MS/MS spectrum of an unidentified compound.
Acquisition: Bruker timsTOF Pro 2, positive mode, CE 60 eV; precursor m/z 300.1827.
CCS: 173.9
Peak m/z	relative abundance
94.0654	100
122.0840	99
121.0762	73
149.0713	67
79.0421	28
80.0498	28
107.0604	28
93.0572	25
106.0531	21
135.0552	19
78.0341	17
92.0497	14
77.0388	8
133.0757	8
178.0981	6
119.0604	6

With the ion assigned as [M+H]+, the free molecule has mass 300.1827 - 1.0073 = 299.1754.
Candidate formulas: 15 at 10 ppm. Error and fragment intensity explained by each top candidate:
C13H22FN5O2 -1.1 ppm, 100%
C16H21N5O +2.7 ppm, 100%
C14H26N3O2P -2.8 ppm, 100%
C13H25N5OS -8.5 ppm, 100%
Tied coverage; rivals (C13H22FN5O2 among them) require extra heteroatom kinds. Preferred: C16H21N5O, +2.7 ppm, RDBE 9.
Taking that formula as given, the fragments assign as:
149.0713 C8H9N2O+, loss of C8H13N3
122.0840 C7H10N2+, loss of C9H12N3O
121.0762 C7H9N2+, loss of C9H13N3O
107.0604 C6H7N2+, loss of C10H15N3O
94.0654 C6H8N+, loss of C10H14N4O
80.0498 C5H6N+, loss of C11H16N4O
79.0421 C5H5N+, loss of C11H17N4O
Bond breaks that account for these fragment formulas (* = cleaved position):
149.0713 *C(=O)c1ccc(N(C)C)nc1
122.0840 *c1ccc(N(C)C)nc1
121.0762 *c1ccc(N(C)C)nc1
80.0498 *c1ccc(*)nc1
ID: CN(C)c1ccc(C(=O)N2CCCC2c2cnn(C)c2)cn1  FORMULA: C16H21N5O
